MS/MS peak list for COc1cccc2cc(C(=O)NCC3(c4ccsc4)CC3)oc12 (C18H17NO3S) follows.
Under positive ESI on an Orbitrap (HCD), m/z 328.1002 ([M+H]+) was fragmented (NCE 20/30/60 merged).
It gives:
(175.039,100) [C10H7O3+]|(192.065,93) [C10H10NO3+]|(137.042,33) [C8H9S+]|(119.049,29) [C8H7O+]|(97.010,23) [C5H5S+]|(117.033,16) [C8H5O+]|(109.010,15) [C6H5S+]|(328.098,15) [C18H18NO3S+]|(89.038,11) [C7H5+]|(91.054,9) [C7H7+]|(121.065,8) [C8H9O+]|(103.054,7) [C8H7+]|(58.995,6)|(134.036,6) [C8H6O2+]|(149.059,6) [C9H9O2+]|(135.044,5) [C8H7O2+]
